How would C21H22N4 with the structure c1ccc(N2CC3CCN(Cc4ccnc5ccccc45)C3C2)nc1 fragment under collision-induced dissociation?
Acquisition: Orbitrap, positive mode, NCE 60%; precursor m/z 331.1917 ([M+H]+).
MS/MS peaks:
# m/e,Relative intensity %,label
94.0649,11,C6H8N+
95.0727,10,C6H9N+
96.0805,19,C6H10N+
107.0601,34,C6H7N2+
108.0805,25,C7H10N+
115.0540,11,
130.0649,100,C9H8N+
142.0649,88,C10H8N+
144.0805,11,C10H10N+
145.0757,56,C9H9N2+
156.0805,23,C11H10N+
159.0915,11,C10H11N2+
173.1073,11,C11H13N2+
194.0962,33,C14H12N+
208.1121,9,C15H14N+
237.1386,29,C16H17N2+
